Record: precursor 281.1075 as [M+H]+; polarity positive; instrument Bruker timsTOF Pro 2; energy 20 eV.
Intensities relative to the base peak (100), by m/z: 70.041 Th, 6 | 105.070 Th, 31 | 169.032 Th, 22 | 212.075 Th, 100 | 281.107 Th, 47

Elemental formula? C12H16N4O2S. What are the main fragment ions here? 212.075 C10H14NO2S+; 169.032 C8H9O2S+; 105.070 C8H9+; 70.041 C2H4N3+. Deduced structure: CCc1ccccc1S(=O)(=O)NCCn1cnnc1.
